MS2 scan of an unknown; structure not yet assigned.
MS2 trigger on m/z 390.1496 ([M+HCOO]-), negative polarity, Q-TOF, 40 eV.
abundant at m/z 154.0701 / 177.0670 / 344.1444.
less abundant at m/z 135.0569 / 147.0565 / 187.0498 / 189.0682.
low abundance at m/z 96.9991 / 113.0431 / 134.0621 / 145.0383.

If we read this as [M+HCOO]-, the neutral should be 390.1496 - 44.9982 = 345.1514 Da.
57 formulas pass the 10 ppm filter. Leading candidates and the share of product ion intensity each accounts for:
C16H17F2N7 +0.1 ppm, 100%
C18H23N3O2S +0.9 ppm, 100%
C13H18F3N7O -3.2 ppm, 100%
C13H24ClN7S +3.3 ppm, 100%
Fragment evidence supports C18H23N3O2S and C16H17F2N7 equally; accepted formula C18H23N3O2S at +0.9 ppm with RDBE 9.
Fragments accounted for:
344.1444 C18H22N3O2S-, loss of formic acid from the adduct (CH2O2)
177.0670 C9H9N2O2-, loss of C10H15NO2S
154.0701 C8H12NS-, loss of C11H12N2O4
147.0565 C8H7N2O-, loss of C11H17NO3S
135.0569 C7H7N2O-, loss of C12H17NO3S
Fragment-to-structure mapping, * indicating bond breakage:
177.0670 *NC(=O)c1cccc(NC(C)=O)c1
154.0701 *Cc1nc(C(C)(C)C)cs1
147.0565 *CNC(=O)c1cccc(N*)c1
135.0569 *NC(=O)c1cccc(N*)c1
The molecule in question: N-[2-(4-tert-butyl-1,3-thiazol-2-yl)ethyl]-3-acetamidobenzamide (C18H23N3O2S), SMILES CC(=O)Nc1cccc(C(=O)NCCc2nc(C(C)(C)C)cs2)c1.
